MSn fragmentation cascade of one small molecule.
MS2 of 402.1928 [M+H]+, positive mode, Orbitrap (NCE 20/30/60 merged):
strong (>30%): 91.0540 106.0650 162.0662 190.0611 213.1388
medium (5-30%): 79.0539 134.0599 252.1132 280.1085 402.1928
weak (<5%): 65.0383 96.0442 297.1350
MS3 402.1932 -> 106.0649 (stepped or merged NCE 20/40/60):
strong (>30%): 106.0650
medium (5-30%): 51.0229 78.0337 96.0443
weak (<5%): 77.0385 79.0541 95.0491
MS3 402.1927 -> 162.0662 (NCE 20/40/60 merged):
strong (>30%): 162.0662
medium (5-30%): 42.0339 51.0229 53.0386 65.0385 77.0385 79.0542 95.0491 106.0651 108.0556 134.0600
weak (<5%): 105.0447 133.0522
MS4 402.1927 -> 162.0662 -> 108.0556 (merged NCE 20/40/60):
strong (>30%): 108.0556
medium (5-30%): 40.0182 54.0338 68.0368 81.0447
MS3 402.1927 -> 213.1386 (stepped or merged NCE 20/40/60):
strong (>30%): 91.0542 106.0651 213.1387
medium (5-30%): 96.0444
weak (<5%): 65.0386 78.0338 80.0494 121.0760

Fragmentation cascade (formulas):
C23H24N5O2+ -(C16H16N4O2)-> C7H8N+
C23H24N5O2+ -(C15H16N2O)-> C8H8N3O+ -(C3H2O)-> C5H6N3+
C23H24N5O2+ -(C9H7N3O2)-> C14H17N2+
Formula: C23H23N5O2. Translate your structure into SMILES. [nH]1ccc2nc(C)c(CC(=O)N(Cc3ccccc3)C(C)c3ccccn3)c(=O)n12.
